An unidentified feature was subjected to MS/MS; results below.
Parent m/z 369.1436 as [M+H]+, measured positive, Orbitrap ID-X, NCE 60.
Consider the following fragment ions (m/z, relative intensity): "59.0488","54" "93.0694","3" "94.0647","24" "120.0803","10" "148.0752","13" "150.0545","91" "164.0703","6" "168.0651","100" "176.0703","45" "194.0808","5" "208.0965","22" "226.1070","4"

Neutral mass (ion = [M+H]+): 369.1436 - 1.0073 = 368.1363 Da.
51 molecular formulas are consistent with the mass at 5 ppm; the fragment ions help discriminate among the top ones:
C15H21ClN6O3 -0.1 ppm, 100%
C14H21N6O4P +0.4 ppm, 100%
C13H17FN8O4 +1.8 ppm, 100%
C20H20N2O5 -2.4 ppm, 100%
Coverage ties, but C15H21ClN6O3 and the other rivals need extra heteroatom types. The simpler C20H20N2O5 is right (-2.4 ppm; RDBE 12).
Which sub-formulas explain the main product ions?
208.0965 C11H14NO3+, loss of C9H7NO2
194.0808 C10H12NO3+, loss of C10H9NO2
176.0703 C10H10NO2+, loss of C10H11NO3
164.0703 C9H10NO2+, loss of C11H11NO3
150.0545 C8H8NO2+, loss of C12H13NO3
148.0752 C9H10NO+, loss of C11H11NO4
120.0803 C8H10N+, loss of C12H11NO5
94.0647 C6H8N+, loss of C14H13NO5
59.0488 C3H7O+, loss of C17H14N2O4
We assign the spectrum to 1-(2-methoxyethyl)-4,6-dimethyl-2-oxo-N-(4-oxo-4H-chromen-6-yl)-1,2-dihydro-3-pyridinecarboxamide, formula C20H20N2O5, SMILES COCCn1c(C)cc(C)c(C(=O)Nc2ccc3occc(=O)c3c2)c1=O.
